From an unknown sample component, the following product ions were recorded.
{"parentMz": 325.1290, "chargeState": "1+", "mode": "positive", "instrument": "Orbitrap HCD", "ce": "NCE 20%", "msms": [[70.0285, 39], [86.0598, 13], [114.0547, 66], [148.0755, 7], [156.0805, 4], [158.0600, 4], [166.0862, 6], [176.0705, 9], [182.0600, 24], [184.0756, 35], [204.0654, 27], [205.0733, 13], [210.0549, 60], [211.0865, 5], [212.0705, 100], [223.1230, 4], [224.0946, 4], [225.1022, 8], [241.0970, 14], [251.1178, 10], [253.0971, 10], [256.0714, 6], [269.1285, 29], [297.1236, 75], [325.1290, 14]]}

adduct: [M+H]+
formula: C17H16N4O3
smiles: O=C(c1nnn(-c2ccccc2)c1-c1ccco1)N1CCOCC1
